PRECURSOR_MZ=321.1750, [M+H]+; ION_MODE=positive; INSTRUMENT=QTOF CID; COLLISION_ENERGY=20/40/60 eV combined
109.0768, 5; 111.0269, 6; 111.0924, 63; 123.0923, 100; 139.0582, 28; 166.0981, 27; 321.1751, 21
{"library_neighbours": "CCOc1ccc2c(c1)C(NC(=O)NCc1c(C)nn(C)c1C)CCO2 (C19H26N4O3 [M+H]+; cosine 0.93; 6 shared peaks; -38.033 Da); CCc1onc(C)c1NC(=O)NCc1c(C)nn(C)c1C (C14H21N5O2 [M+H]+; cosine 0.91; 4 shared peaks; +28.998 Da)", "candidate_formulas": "C16H24N4OS (+2.0 ppm), C13H22F2N4O3 (+5.4 ppm), C17H25N2O2P (+7.4 ppm); 27 CHNOPSFCl formulas within 10 ppm", "formula": "C16H24N4OS", "fragments": "166.0981 C8H12N3O+, 139.0582 C8H11S+, 123.0923 C7H11N2+, 111.0924 C6H11N2+, 111.0269 C6H7S+", "name": "1-[1-(2,5-dimethylthiophen-3-yl)ethyl]-3-[(1,3,5-trimethyl-1H-pyrazol-4-yl)methyl]urea", "smiles": "Cc1cc(C(C)NC(=O)NCc2c(C)nn(C)c2C)c(C)s1"}
